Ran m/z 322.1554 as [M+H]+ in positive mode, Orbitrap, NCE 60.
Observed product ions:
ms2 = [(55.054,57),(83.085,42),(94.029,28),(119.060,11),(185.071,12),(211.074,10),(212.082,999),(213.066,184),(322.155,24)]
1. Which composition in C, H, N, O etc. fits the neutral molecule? C19H19N3O2
2. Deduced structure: O=C(Nc1ccc(-c2nc3ncccc3o2)cc1)C1CCCCC1
